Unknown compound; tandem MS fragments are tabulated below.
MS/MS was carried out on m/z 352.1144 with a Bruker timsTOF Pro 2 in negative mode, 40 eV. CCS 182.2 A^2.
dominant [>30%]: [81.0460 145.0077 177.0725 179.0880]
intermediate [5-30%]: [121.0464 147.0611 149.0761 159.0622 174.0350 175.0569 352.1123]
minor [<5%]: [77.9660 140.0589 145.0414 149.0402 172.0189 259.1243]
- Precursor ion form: [M-H]-
- Which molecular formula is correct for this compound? C16H20FN3O3S
- Structure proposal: C1COCCC1(CNS(=O)(=O)c1cnn(C)c1)c1ccc(F)cc1
